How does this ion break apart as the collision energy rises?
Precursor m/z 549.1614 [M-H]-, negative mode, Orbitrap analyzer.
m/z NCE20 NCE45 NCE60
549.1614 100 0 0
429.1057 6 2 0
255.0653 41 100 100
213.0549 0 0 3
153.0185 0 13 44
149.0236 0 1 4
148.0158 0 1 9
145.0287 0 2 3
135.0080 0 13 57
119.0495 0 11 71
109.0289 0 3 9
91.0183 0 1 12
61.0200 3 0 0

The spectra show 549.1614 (C26H29O13-) as the strongest signal at low energy, with 255.0653 (C15H11O4-) taking its place at high energy.
Major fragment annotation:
255.0653 C15H11O4-; 153.0185 C7H5O4-; 135.0080 C7H3O3-; 119.0495 C8H7O-; 91.0183 C6H3O-
Composition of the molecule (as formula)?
C26H30O13
Can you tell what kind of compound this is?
Phenylpropanoids and polyketides > Flavonoids
Which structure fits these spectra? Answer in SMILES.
O=C(C=Cc1ccc(O)cc1)c1ccc(OC2OC(CO)C(O)C(O)C2OC2OCC(O)(CO)C2O)cc1O
Proposed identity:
Licraside
Known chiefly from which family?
Fabaceae
